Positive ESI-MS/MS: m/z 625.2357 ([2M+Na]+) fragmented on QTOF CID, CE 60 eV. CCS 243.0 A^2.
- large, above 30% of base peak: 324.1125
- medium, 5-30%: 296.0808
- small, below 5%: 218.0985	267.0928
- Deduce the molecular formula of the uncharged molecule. C16H16FN3O2
- Contained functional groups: amide, benzene ring, pyrrolidine, aryl fluoride
- Which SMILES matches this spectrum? Cc1nnc(C23CCC2CCN3C(=O)c2ccccc2F)o1
